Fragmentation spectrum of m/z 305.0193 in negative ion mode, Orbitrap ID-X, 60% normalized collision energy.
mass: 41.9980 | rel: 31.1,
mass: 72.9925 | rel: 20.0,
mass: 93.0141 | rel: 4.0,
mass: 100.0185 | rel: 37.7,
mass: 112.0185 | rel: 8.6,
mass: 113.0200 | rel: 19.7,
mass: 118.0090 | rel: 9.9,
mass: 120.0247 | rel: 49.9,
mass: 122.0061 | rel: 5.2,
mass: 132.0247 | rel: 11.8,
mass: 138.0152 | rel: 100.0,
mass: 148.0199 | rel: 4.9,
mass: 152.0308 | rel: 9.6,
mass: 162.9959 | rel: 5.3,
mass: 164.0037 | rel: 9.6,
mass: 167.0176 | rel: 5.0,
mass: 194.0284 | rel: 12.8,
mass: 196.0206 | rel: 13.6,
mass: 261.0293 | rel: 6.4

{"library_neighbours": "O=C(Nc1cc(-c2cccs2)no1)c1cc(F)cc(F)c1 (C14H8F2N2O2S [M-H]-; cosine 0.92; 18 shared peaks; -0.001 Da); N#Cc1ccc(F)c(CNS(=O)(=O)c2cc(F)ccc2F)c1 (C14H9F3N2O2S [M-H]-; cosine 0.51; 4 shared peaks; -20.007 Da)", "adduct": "[M-H]-", "formula": "C14H8F2N2O2S", "fragments": "138.0152 C7H2F2N-; 120.0247 C7H3FN-; 118.0090 C7HFN-; 113.0200 C6H3F2-; 41.9980 CNO-", "smiles": "C(=O)(Nc1cc(-c2ccsc2)no1)c1ccc(F)c(F)c1"}
